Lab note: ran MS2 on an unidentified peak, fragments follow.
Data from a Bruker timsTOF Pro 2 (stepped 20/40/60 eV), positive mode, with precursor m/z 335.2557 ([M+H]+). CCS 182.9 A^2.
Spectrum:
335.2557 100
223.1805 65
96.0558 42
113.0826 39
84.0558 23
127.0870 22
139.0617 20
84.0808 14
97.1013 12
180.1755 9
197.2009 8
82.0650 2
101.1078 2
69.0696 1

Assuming [M+H]+, subtracting the adduct gives 335.2557 - 1.0073 = 334.2484 Da for the neutral.
Note: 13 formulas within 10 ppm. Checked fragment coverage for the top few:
C17H30N6O +0.9 ppm, 100%
C14H31FN6O2 -2.5 ppm, 51%
C15H35N4O2P -4.0 ppm, 51%
C17H35FN2OS +9.0 ppm, 42%
C14H34N6OS -9.1 ppm, 51%
Fragment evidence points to C17H30N6O; deviation +0.9 ppm, 6 rings plus double bonds.
Which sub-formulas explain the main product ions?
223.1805 C13H23N2O+, loss of C4H8N4
127.0870 C6H11N2O+, loss of C11H20N4
113.0826 C4H9N4+, loss of C13H22N2O
96.0558 C4H6N3+, loss of C13H25N3O
84.0558 C3H6N3+, loss of C14H25N3O
Which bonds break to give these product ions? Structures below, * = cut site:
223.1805 *C(=O)NC1CCN(C2CCC(C)CC2)CC1
127.0870 *C(=O)NC1CCN(*)CC1
113.0826 *NCc1ncnn1C
96.0558 *Cc1ncnn1C
In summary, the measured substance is C1(NC(=O)NCc2ncnn2C)CCN(C2CCC(C)CC2)CC1, of composition C17H30N6O.
